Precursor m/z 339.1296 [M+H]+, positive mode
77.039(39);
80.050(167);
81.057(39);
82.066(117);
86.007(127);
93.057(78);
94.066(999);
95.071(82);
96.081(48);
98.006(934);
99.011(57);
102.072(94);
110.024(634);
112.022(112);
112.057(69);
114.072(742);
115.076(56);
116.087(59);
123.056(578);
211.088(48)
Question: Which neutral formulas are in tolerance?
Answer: C13H13F3N8 (+2.4 ppm), C15H19FN4O2S (+3.1 ppm), C17H17F3N2O2 (-5.6 ppm), C13H23ClN2O6 (-6.3 ppm), C16H20FN2O3P (+8.2 ppm); 69 CHNOPSFCl formulas within 10 ppm
Question: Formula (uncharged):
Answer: C15H19FN4O2S
Question: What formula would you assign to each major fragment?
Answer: 123.056 C6H7N2O+, 114.072 C6H9FN+, 112.057 C6H7FN+, 110.024 C5H4NO2+, 102.072 C5H9FN+, 98.006 C4H4NS+, 94.066 C6H8N+, 82.066 C5H8N+
Question: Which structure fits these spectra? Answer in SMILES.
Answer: Cc1cc(C(=O)N(C)CC2CC(F)CN2Cc2nccs2)no1
Question: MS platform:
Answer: Bruker timsTOF Pro 2
Question: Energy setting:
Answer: 60 eV
